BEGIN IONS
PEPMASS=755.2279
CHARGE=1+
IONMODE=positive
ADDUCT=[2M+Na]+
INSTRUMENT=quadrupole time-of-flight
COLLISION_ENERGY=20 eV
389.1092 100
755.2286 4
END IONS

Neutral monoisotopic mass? 366.1191. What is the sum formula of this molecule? C18H17F3N2O3. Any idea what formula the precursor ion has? C36H34F6N4NaO6+.
